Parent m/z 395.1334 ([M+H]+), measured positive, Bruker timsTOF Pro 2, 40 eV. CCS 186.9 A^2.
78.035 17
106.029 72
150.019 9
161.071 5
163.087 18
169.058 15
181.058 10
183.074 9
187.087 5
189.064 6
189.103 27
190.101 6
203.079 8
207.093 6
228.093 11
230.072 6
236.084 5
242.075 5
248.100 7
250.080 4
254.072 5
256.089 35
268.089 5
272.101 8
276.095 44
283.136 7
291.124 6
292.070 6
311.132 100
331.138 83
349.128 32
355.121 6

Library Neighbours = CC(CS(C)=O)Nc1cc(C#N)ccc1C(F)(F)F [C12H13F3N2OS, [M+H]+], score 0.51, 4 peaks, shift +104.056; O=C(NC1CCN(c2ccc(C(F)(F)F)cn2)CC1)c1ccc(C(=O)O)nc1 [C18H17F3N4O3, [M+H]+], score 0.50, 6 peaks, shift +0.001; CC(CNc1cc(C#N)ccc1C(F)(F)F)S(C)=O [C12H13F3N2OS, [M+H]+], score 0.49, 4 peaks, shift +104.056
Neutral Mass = 394.1253
Formula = C18H17F3N4O3
Smiles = O=C(O)c1ccc(C(=O)N2CCCN(c3ccc(C(F)(F)F)cn3)CC2)cn1
